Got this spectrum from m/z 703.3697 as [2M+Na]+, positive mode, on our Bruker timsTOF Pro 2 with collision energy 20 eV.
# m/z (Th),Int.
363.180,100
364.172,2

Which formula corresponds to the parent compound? C19H24N4O2
Interpreted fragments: 363.180 C19H24N4NaO2+
